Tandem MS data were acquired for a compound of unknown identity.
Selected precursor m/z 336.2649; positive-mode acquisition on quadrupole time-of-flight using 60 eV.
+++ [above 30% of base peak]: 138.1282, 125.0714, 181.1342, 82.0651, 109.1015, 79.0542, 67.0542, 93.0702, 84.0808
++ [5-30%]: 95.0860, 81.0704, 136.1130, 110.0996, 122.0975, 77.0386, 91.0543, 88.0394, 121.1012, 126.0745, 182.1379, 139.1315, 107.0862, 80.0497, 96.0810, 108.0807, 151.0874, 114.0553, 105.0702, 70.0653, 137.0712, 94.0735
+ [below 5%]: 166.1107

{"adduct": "[M+H]+", "formula": "C19H33N3O2", "smiles": "C=C(C)CN1CCC(NC(=O)N2CCC3(O)CCCCC3C2)CC1"}
